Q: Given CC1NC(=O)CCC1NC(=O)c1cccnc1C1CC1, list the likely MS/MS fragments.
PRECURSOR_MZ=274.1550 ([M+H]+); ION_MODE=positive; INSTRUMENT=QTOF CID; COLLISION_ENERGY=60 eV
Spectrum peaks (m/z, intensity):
117.058 [100] <C8H7N+>
91.055 [51]
146.061 [17] <C9H8NO+>
90.046 [5] <C7H6+>
78.034 [5] <C5H4N+>
89.039 [5] <C7H5+>
Collision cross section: 166.5
